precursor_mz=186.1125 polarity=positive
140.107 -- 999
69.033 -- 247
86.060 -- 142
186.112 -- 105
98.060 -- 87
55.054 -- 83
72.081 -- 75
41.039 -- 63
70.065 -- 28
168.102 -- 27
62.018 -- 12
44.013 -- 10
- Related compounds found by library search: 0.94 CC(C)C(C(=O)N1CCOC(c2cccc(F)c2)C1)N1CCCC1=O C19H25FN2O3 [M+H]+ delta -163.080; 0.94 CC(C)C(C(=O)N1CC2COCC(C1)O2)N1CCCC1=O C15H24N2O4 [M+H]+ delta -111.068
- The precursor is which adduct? [M+H]+
- Elemental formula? C9H15NO3
- Losses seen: CH2O2 (formic acid (or H2O + CO)) to 140.107
- Enter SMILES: CC(C)C(C(=O)O)N1CCCC1=O
- Instrument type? Orbitrap ID-X, MSn scans merged into one pseudo-MS2
- Which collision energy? stepped or merged NCE 15/20/40/60
